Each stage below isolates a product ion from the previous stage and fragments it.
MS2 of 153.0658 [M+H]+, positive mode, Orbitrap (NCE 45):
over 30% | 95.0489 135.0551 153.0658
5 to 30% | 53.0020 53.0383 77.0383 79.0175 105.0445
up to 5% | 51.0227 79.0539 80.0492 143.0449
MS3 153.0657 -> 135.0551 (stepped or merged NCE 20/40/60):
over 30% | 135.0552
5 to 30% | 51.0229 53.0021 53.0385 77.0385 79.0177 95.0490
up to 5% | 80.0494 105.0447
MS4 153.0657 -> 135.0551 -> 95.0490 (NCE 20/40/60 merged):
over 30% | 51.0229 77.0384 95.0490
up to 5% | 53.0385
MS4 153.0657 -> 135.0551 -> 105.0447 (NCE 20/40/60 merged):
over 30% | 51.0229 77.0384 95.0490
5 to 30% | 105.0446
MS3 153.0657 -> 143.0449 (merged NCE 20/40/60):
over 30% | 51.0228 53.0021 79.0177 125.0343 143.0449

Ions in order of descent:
C7H9N2O2+ -(H2O)-> C7H7N2O+ -(CN2)-> C6H7O+
C7H9N2O2+ -(H2O)-> C7H7N2O+ -(CH2O)-> C6H5N2+
Question: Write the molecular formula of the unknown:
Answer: C7H8N2O2
Question: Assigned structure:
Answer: O=C(O)c1cc2n(n1)CCC2
